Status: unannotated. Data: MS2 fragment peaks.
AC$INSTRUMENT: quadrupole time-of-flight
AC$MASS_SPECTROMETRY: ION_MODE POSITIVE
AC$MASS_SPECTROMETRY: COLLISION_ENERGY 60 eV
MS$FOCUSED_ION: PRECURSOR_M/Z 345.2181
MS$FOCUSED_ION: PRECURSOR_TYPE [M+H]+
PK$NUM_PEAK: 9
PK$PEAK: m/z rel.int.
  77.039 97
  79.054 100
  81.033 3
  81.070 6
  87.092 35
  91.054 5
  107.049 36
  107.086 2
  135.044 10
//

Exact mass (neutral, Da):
344.2100
Can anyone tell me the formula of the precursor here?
C20H29N2O3+
Top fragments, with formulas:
135.044 C8H7O2+; 107.049 C7H7O+; 91.054 C7H7+; 87.092 C4H11N2+; 81.070 C6H9+; 81.033 C5H5O+; 79.054 C6H7+; 77.039 C6H5+
What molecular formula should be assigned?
C20H28N2O3
Compute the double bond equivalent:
8
Key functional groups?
amide; piperazine; furan
Elucidated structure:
O=C(CCC1CCCC1)N1CCN(C(=O)C2CC2c2ccco2)CC1
